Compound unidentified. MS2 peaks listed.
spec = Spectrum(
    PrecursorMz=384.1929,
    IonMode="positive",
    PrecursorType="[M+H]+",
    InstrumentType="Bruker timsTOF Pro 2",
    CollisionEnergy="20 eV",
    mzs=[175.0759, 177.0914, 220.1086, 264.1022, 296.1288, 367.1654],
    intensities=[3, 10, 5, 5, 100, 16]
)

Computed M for [M+H]+: 384.1929 - 1.0073 = 383.1856
66 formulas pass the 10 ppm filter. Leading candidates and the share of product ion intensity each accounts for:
C14H25N9O2S +1.1 ppm, 100%
C21H25N3O4 +2.9 ppm, 100%
C19H22FN7O -3.6 ppm, 100%
C16H26ClN7O2 +5.1 ppm, 100%
C15H26N7O3P +5.6 ppm, 100%
Tied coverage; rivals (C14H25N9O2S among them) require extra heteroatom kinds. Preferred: C21H25N3O4, +2.9 ppm, RDBE 11.
Candidate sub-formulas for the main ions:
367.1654 C21H23N2O4+, loss of ammonia (H3N)
296.1288 C18H18NO3+, loss of C3H8N2O
264.1022 C17H14NO2+, loss of C4H12N2O2
220.1086 C11H14N3O2+, loss of C10H12O2
177.0914 C11H13O2+, loss of C10H13N3O2
Correct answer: COc1cc(CNc2cccc(C(=O)N(C)CC(N)=O)c2)c2c(c1)CC(C)O2 with formula C21H25N3O4
Note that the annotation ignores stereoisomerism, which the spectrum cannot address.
